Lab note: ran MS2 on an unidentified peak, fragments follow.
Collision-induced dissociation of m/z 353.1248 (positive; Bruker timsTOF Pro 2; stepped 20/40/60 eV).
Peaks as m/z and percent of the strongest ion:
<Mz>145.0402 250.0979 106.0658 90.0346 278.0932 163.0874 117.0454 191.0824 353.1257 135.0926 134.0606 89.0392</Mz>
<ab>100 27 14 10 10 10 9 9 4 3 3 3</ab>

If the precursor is [M+H]+, then M = 353.1248 - 1.0073 = 352.1175 Da.
Candidate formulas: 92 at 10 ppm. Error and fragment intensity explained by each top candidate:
C11H16N10O2S -0.9 ppm, 100%
C18H16N4O4 +1.0 ppm, 100%
C16H21N2O5P -3.6 ppm, 95%
C12H17N8O3P +4.0 ppm, 100%
C17H21ClN2O4 -4.2 ppm, 95%
Parsimony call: C18H16N4O4 (+1.0 ppm, RDBE 13) beats C11H16N10O2S, which covers the fragments equally but needs more heteroatom kinds.
Can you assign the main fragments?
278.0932 C16H12N3O2+, loss of glycine (C2H5NO2)
250.0979 C15H12N3O+, loss of C3H5NO3
145.0402 C8H5N2O+, loss of C10H12N2O3
106.0658 C7H8N+, loss of C11H9N3O4
90.0346 C6H4N+, loss of C12H13N3O4
Match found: C18H16N4O4 / O=C(O)CNC(=O)Cc1ccc(NC(=O)c2n[nH]c3ccccc23)cc1
